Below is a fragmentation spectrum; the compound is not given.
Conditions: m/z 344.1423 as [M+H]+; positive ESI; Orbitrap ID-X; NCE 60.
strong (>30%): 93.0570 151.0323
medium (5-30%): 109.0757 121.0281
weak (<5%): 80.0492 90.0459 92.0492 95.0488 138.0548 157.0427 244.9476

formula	C18H21N3O2S
name	N-(4-isobutoxybenzoyl)-N'-(3-pyridinylmethyl)thiourea
smiles	CC(C)COc1ccc(C(=O)NC(=S)NCc2cccnc2)cc1
